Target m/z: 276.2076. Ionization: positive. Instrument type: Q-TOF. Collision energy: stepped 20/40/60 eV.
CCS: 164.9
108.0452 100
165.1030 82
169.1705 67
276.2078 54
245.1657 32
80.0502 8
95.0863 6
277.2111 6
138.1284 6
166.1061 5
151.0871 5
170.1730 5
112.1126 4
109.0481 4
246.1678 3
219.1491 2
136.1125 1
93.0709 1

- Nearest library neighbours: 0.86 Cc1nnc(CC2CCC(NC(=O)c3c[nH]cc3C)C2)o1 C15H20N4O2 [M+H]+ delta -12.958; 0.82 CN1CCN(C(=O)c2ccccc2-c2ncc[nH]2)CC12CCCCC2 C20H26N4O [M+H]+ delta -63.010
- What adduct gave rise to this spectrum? [M+H]+
- Possible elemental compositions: C16H25N3O (+2.0 ppm), C13H26FN3O2 (-2.1 ppm), C14H30NO2P (-4.0 ppm), C15H30ClNO (-4.6 ppm), C9H22FN9 (+7.6 ppm)
- Chemical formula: C16H25N3O
- Which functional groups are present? amide; tertiary amine; piperazine
- Annotated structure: c1[nH]cc(C)c1C(=O)N1CCN(C)C2(CCCCC2)C1
